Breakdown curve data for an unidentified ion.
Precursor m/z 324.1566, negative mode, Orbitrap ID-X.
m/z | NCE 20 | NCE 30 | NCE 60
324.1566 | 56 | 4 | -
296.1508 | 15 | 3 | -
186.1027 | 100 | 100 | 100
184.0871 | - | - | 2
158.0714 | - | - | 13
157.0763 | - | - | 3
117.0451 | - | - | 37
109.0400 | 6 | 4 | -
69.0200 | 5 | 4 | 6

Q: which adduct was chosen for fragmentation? [M-H]-
Identify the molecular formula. C16H19N7O
Deduced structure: O=C(CCCn1cnnn1)N1CCCC1c1nc2ccccc2[nH]1
